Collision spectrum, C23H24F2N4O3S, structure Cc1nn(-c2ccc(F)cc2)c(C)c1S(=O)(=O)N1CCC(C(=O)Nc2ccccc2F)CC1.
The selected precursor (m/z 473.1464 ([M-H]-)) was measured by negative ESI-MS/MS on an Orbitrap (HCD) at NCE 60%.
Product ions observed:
m/z Abund Ion
63.962 4 O2S-
77.965 6 NO2S-
78.973 11 HNO2S-
110.041 24 C6H5FN-
134.041 4 C8H5FN-
187.067 4
188.074 4
189.083 77
253.045 11
268.056 100 C11H11FN3O2S-
